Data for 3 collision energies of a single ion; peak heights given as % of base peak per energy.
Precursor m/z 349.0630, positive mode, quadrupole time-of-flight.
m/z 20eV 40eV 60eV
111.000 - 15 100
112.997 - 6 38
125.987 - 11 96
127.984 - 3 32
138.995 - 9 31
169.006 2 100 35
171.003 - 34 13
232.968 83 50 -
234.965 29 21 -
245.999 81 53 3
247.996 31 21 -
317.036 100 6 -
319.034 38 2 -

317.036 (C12H14ClN2O4S+) is most intense at low collision energy but is overtaken by 111.000 (C6H4Cl+) at high collision energy.
Selected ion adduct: [M+H]+
Main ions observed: 317.036 C12H14ClN2O4S+; 245.999 C9H9ClNO3S+; 232.968 C8H6ClO4S+; 169.006 C8H6ClO2+; 138.995 C7H4ClO+; 111.000 C6H4Cl+
Which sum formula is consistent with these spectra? C13H17ClN2O5S
State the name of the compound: methyl 4-chloro-2-{[(dimethylcarbamoyl)methyl](methyl)sulfamoyl}benzoate
Top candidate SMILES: COC(=O)c1ccc(Cl)cc1S(=O)(=O)N(C)CC(=O)N(C)C
